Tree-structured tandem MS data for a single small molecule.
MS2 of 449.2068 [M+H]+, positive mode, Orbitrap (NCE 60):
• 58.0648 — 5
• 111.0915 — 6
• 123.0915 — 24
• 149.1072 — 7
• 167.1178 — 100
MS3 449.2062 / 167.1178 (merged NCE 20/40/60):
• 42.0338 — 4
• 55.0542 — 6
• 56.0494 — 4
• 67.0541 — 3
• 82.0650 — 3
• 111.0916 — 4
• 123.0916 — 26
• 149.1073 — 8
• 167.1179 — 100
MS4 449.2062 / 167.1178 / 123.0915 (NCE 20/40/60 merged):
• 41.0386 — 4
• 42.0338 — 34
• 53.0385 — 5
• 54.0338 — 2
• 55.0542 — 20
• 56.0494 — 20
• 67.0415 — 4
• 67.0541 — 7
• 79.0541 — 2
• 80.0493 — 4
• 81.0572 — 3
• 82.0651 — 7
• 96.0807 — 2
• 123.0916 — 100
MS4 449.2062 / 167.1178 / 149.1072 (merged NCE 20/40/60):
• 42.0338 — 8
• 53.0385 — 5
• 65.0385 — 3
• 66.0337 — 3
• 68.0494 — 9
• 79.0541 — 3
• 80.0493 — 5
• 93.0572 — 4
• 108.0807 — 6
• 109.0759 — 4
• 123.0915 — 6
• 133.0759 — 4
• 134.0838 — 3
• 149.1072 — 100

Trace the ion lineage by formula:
C26H29N2O5+, minus C17H14O4 gives C9H15N2O+, minus C2H4O gives C7H11N2+
C26H29N2O5+, minus C17H14O4 gives C9H15N2O+, minus H2O gives C9H13N2+
FORMULA: C26H28N2O5
SMILES: Cc1cc(C)cc(Oc2coc3cc(OCC(O)Cn4nc(C)c(C)c4C)ccc3c2=O)c1
